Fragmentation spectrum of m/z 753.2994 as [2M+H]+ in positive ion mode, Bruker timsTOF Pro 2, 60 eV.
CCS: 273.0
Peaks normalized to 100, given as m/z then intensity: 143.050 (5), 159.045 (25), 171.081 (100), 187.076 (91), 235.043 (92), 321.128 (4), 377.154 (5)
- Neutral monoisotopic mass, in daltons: 376.1457
- Neutral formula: C19H24N2O4S
- Major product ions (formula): 235.043 C12H11O3S+, 171.081 C12H11O+, 143.050 C10H7O+
- Count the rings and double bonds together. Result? 9
- SMILES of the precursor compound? CCOc1ccc(S(=O)(=O)NC2CCN(C(=O)CC)C2)c2ccccc12
